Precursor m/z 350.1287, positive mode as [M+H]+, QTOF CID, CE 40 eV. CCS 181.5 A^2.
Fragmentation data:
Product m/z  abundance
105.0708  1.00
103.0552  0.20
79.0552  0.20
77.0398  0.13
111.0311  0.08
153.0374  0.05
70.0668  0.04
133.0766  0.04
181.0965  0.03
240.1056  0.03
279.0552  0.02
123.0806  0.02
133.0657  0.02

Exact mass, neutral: 349.1209
Which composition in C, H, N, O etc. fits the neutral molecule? C15H19N5O3S
Can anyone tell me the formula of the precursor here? C15H20N5O3S+
Q: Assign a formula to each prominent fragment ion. 105.0708 C8H9+; 103.0552 C8H7+; 79.0552 C6H7+
Molecular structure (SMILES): CCc1cccc(S(=O)(=O)Nc2[nH]nnc2C(=O)N2CCCC2)c1
